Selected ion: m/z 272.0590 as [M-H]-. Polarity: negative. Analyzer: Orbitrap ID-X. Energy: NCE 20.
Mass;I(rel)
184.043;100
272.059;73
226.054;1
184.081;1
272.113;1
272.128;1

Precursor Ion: C11H14NO5S-
Fragments: 184.043 C8H10NO2S-
Formula: C11H15NO5S
Smiles: Cc1ccc(S(=O)(=O)NCC(O)C(=O)O)c(C)c1
